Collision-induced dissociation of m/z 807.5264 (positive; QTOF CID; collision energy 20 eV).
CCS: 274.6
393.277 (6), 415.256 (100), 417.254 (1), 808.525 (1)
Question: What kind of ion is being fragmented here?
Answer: [2M+Na]+
Question: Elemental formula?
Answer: C22H36N2O4
Question: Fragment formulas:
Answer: 415.256 C22H36N2NaO4+
Question: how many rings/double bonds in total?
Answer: 6
